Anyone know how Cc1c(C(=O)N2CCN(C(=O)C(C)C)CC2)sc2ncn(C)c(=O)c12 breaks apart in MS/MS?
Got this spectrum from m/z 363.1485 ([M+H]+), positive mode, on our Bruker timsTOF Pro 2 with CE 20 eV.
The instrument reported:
mz,intensity,formula
207.023,100,C9H7N2O2S+
209.020,6,
293.107,11,C13H17N4O2S+
363.148,4,C17H23N4O3S+
